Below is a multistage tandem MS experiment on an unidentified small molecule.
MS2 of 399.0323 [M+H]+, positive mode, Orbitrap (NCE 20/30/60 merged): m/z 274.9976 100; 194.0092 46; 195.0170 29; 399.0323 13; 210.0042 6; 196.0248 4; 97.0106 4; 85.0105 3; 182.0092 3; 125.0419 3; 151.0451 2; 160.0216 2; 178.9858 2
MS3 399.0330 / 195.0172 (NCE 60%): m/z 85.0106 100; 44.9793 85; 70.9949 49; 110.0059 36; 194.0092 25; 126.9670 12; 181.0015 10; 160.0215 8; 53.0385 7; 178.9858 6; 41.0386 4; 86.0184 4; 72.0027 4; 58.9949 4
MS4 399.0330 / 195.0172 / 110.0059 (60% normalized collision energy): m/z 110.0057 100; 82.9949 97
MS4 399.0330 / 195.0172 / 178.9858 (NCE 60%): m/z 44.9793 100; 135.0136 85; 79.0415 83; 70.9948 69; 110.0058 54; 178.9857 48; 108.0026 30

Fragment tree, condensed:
C16H19N2O2S4+, minus C7H10NO2S2 gives C9H9NS2+, minus C4H5S gives C5H4NS+
C16H19N2O2S4+, minus C7H10NO2S2 gives C9H9NS2+, minus CH4 gives C8H5NS2+
From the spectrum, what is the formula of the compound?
C16H18N2O2S4
Which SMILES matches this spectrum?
CCc1csc(-c2ccc(S(=O)(=O)NC(CC)c3cccs3)s2)n1
What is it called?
5-(4-ETHYL-1,3-THIAZOL-2-YL)-N-[1-(THIOPHEN-2-YL)PROPYL]THIOPHENE-2-SULFONAMIDE
